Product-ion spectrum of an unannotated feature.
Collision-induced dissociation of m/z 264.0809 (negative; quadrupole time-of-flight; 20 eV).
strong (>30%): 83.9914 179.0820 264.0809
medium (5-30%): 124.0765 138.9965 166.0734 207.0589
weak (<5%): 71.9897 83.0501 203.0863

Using [M-H]-, the arithmetic 264.0809 + 1.0073 gives 265.0882 Da for M.
Candidates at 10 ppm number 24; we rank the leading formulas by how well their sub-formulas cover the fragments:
C12H15N3O2S -1.2 ppm, 98%
C9H16FN3O3S -5.5 ppm, 96%
C7H16ClN7S +2.0 ppm, 86%
Fragment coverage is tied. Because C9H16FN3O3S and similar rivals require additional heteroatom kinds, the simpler C12H15N3O2S is chosen (-1.2 ppm; RDBE 7).
Main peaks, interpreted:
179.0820 C9H11N2O2-, loss of C3H3NS
166.0734 C8H10N2O2-, loss of C4H4NS
138.9965 C5H3N2OS-, loss of C7H11NO
124.0765 C7H10NO-, loss of C5H4N2OS
83.9914 C3H2NS-, loss of C9H12N2O2
Fragment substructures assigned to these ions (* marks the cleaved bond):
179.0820 *CNC(=O)c1c(C)noc1C(C)C
166.0734 *NC(=O)c1c(C)noc1C(C)C
138.9965 *C(=O)NCc1nccs1
124.0765 *c1c(C)noc1C(C)C
The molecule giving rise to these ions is Cc1noc(C(C)C)c1C(=O)NCc1nccs1 (C12H15N3O2S).
